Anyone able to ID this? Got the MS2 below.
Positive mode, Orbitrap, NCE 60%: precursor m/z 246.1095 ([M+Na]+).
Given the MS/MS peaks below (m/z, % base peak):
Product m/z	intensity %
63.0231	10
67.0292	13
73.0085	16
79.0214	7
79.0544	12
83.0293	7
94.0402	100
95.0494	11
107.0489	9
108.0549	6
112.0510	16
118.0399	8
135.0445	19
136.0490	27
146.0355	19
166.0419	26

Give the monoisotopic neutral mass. 223.1208. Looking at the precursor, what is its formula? C12H17NNaO3+. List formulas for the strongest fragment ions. 146.0355 C9H6O2+, 136.0490 C6H9NaO2+, 112.0510 C6H8O2+, 108.0549 C5H9NaO+, 107.0489 C7H7O+, 95.0494 C6H7O+, 79.0544 C6H7+, 63.0231 C5H3+. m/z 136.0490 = C6H9NaO2+. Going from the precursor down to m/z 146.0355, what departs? C3H11NNaO. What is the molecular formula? C12H17NO3. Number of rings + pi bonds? 5. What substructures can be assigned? carboxylic acid, amide, pyrrolidine. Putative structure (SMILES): O=C(O)C1CC=CCC1C(=O)N1CCCC1.
